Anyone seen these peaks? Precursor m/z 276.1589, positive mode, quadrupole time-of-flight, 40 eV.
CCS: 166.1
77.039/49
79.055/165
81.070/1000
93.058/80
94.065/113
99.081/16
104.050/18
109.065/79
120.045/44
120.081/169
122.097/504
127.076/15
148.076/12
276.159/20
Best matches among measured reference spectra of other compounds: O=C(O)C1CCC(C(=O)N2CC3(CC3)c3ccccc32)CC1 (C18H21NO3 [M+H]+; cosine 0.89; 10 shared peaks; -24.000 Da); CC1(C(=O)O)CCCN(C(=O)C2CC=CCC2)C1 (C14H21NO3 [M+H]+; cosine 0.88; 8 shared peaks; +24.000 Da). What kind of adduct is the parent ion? [M+H]+. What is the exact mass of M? 275.1521. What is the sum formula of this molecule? C16H21NO3. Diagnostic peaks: 77.039 = phenyl. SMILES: CCN(C(=O)C1CCC(C(=O)O)CC1)c1ccccc1. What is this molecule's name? (1r,4r)-4-[ethyl(phenyl)carbamoyl]cyclohexane-1-carboxylic acid.
